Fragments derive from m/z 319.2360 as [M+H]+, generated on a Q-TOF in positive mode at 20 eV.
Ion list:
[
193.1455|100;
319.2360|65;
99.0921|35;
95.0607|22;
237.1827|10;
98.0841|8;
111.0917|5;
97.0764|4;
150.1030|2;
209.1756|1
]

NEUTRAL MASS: 318.2280
PRECURSOR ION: C15H27N8+
FRAGMENTS: 193.1455 C10H17N4+; 99.0921 C5H11N2+; 95.0607 C5H7N2+
FORMULA: C15H26N8
RDBE: 7
GROUPS: tertiary amine, piperazine, imidazole
SMILES: C(CCC)n1nnnc1CN1CCN(Cc2nccn2C)CC1
